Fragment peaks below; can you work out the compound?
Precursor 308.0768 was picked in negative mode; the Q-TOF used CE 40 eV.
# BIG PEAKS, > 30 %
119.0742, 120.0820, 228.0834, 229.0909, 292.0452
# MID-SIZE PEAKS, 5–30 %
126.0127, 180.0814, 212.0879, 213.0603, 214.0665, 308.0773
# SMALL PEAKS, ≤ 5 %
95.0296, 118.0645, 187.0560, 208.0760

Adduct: [M-H]-
Neutral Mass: 309.0835
Precursor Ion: C15H15FNO3S-
Fragments: 292.0452 C14H11FNO3S-; 120.0820 C8H10N-; 119.0742 C8H9N-; 95.0296 C6H4F-
Formula: C15H16FNO3S
Rdbe: 8
Groups: methoxy; aniline nitrogen; sulfonamide; benzene ring; aryl fluoride
Smiles: CCc1ccc(NS(=O)(=O)c2cc(F)ccc2OC)cc1
